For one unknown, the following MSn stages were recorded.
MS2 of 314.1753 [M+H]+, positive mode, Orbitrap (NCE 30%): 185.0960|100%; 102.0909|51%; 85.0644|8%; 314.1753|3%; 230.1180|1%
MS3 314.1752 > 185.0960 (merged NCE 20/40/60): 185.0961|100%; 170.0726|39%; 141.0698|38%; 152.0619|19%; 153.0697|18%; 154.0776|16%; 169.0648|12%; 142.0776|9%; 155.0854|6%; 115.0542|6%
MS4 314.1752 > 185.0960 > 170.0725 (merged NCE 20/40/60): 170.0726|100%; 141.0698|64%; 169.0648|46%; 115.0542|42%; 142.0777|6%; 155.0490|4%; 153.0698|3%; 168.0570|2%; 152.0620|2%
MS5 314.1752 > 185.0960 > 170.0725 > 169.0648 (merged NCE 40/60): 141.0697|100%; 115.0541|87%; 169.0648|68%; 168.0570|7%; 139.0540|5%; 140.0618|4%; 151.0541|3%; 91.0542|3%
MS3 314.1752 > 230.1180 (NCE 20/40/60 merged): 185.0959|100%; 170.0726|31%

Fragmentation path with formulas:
C19H24NO3+ -(C6H11NO2)-> C13H13O+ -(CH3)-> C12H10O+ -(H)-> C12H9O+
C19H24NO3+ -(C5H8O)-> C14H16NO2+
1. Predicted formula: C19H23NO3
2. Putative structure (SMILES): COc1ccc2cc(C(C)C(=O)NCC3CCCO3)ccc2c1
